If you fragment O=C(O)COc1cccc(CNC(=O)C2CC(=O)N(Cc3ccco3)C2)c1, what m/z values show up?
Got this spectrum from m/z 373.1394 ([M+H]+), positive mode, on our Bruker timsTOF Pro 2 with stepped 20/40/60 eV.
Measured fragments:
{"masses": [77.039, 81.034, 107.049, 165.055, 194.082, 245.081, 247.109, 259.109, 276.087, 305.114, 373.139], "heights": [4, 100, 37, 67, 2, 3, 2, 5, 10, 48, 7], "annotation": ["C6H5+", "C5H5O+", "C7H7O+", "C9H9O3+", "C10H12NO3+", "C14H13O4+", "C13H15N2O3+", "C14H15N2O3+", "C14H14NO5+", "C15H17N2O5+", "C19H21N2O6+"]}
Collision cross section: 181.4
